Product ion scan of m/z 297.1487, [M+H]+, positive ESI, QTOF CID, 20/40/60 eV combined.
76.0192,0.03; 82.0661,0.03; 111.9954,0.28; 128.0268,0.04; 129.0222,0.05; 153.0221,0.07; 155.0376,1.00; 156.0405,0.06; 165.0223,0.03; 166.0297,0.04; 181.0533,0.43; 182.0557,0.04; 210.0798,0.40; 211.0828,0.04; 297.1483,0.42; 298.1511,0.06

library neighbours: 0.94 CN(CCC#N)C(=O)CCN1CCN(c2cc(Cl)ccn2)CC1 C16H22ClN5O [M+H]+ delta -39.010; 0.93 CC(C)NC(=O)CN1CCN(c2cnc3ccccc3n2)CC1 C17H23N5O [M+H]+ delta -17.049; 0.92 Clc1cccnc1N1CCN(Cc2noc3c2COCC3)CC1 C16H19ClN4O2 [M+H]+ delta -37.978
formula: C14H21ClN4O
fragments: 210.0798 C10H13ClN3+, 181.0533 C9H10ClN2+, 165.0223 C8H6ClN2+, 155.0376 C7H8ClN2+, 153.0221 C7H6ClN2+, 129.0222 C5H6ClN2+, 111.9954 C5H3ClN+, 82.0661 C5H8N+
rdbe: 6
smiles: CCCNC(=O)CN1CCN(c2cc(Cl)ccn2)CC1
